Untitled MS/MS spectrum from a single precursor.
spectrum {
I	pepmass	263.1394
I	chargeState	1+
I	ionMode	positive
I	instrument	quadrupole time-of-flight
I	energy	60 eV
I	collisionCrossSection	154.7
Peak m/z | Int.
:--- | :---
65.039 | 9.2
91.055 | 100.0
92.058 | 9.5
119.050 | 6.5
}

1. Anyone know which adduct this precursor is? [M+H]+
2. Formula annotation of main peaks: 119.050 C8H7O+; 91.055 C7H7+; 65.039 C5H5+
3. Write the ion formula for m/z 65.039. C5H5+
4. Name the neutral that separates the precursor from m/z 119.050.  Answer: C6H12N2O2
5. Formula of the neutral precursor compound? C14H18N2O3
6. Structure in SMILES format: CNC(=O)C1CN(C(=O)c2ccccc2C)CCO1
7. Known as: N-methyl-4-(2-methylbenzoyl)morpholine-2-carboxamide
